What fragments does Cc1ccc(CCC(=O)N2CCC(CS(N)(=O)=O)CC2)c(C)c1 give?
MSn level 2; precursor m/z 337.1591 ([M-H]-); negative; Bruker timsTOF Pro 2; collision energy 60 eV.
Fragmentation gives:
strong (>30%): 79.981 78.973 63.962 61.971
weak (<5%): 177.075
Ion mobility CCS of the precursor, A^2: 185.7
